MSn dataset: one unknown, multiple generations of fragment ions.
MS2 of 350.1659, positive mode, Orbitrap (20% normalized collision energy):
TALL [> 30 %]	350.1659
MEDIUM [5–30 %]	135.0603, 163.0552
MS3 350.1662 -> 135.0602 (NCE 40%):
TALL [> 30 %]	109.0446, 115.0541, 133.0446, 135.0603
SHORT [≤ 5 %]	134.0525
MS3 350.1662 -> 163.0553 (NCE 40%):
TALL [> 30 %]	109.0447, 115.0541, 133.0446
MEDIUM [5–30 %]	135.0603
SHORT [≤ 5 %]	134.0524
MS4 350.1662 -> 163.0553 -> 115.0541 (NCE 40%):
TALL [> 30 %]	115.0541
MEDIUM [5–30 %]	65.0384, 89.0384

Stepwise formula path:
C21H21FN3O+ -(C12H13N3O)-> C9H8F+
C21H21FN3O+ -(C11H13N3)-> C10H8FO+ -(CHFO)-> C9H7+
How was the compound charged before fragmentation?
[M+H]+
Neutral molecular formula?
C21H20FN3O
Output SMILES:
Cc1nc2ccccc2n1C1CN(C(=O)C2(c3ccc(F)cc3)CC2)C1
